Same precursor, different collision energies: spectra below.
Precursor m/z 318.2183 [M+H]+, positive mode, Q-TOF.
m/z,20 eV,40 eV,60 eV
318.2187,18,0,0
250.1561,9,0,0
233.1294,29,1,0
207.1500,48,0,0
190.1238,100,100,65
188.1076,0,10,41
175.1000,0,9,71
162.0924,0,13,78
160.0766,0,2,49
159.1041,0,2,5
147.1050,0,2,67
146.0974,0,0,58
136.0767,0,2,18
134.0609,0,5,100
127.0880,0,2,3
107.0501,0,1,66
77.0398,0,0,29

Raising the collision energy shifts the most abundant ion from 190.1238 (C12H16NO+) to 134.0609 (C8H8NO+).
What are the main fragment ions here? 233.1294 C13H17N2O2+; 207.1500 C12H19N2O+; 190.1238 C12H16NO+; 188.1076 C12H14NO+; 175.1000 C11H13NO+; 162.0924 C10H12NO+; 160.0766 C10H10NO+; 147.1050 C10H13N+. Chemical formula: C18H27N3O2. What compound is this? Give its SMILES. C=CC(C)(C)NC(=O)NC1CCCN(c2cccc(OC)c2)C1. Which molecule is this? 1-[1-(3-methoxyphenyl)piperidin-3-yl]-3-(2-methylbut-3-en-2-yl)urea.
